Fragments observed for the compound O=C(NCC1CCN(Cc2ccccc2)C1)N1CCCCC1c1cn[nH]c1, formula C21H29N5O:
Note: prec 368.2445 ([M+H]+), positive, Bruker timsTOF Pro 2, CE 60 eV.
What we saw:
30-100% | 91.0553
5-30% | 80.0502,81.0461,107.0609,135.0926
0-5% | 82.0659,106.0659,125.0717,133.0769,150.1030
Collision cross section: 188.5
